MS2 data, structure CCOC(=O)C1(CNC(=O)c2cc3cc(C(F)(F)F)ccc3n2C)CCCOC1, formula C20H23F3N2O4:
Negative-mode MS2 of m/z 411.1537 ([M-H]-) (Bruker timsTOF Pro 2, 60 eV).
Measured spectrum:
strong (>30%): 111.0458 196.0372 [C10H5F3N-] 198.0541 [C10H7F3N-]
medium (5-30%): 127.0760 [C7H11O2-] 178.0492 184.0370 [C9H5F3N-]
weak (<5%): 81.0347 [C5H5O-] 138.0332 [C10H4N-] 178.0452
CCS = 199.4
